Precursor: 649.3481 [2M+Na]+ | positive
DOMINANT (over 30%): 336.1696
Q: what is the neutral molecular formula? C18H23N3O2. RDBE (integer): 9. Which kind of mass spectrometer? Bruker timsTOF Pro 2. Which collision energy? 60 eV. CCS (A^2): 248.3.
